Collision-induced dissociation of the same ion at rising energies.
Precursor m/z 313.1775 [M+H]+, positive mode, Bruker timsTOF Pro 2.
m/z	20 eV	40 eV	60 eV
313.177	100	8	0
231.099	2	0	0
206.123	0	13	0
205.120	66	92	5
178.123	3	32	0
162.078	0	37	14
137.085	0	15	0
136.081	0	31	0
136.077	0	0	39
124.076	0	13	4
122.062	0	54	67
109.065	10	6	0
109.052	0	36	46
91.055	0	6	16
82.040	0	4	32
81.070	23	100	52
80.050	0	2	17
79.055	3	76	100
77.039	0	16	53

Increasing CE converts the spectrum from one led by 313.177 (C16H21N6O+) to one led by 79.055 (C6H7+).
1. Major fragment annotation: 205.120 C9H13N6+, 178.123 C11H16NO+, 162.078 C7H8N5+, 136.077 C8H10NO+, 124.076 C7H10NO+, 122.062 C7H8NO+, 109.065 C7H9O+, 91.055 C7H7+
2. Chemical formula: C16H20N6O
3. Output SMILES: O=C(C1CC1C1CC1)N1CCN(c2cncc3ncnn23)CC1
